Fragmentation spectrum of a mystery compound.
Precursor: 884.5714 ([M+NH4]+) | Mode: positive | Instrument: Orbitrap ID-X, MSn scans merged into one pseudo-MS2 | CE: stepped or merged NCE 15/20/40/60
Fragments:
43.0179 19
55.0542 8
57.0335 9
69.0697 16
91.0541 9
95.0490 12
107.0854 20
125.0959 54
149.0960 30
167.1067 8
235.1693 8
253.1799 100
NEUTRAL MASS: 866.5392
PRECURSOR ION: C47H82NO14+
FRAGMENTS: 253.1799 C15H25O3+; 149.0960 C10H13O+; 125.0959 C8H13O+; 95.0490 C6H7O+; 91.0541 C7H7+; 69.0697 C5H9+; 57.0335 C3H5O+; 43.0179 C2H3O+
DIAGNOSTIC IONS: 69.0697 = prenyl cation
FORMULA: C47H78O14
RDBE: 9
CLASS: Lipids and lipid-like molecules > Fatty Acyls > Fatty acids and conjugates
NP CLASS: Polyketides > Polyethers > Polyether ionophores
GROUPS: carboxylic acid; ketone; alcohol; methoxy
SMILES: COC1CCC(OC2CC(C3(C)CCC4(CC(O)C(C)C(C(C)C=C(C)C(=O)C(C)CC(C)C(=O)O)O4)O3)OC3(OC(C4OC(O)(CO)C(C)CC4C)CC3C)C2C)OC1C
NAME: Dianemycin
